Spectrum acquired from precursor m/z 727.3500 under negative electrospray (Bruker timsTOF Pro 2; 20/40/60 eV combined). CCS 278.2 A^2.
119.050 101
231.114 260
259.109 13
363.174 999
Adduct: [2M-H]-
Neutral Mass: 364.1787
Formula: C22H24N2O3
Precursor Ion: C44H47N4O6-
Fragments: 231.114 C13H15N2O2-, 119.050 C8H7O-
Smiles: Cc1ccc(CN2C(=O)CCC2C(=O)N2CCc3cc(O)ccc3C2)cc1
